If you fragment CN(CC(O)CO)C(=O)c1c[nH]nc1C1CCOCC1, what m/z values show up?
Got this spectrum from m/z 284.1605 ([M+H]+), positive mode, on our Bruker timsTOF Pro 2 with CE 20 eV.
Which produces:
88.0759 14 C4H10NO+
106.0866 100 C4H12NO2+
133.0756 17 C8H9N2+
151.0871 4 C8H11N2O+
161.0710 5 C9H9N2O+
179.0820 80 C9H11N2O2+
253.1203 4 C12H17N2O4+
284.1606 52 C13H22N3O4+
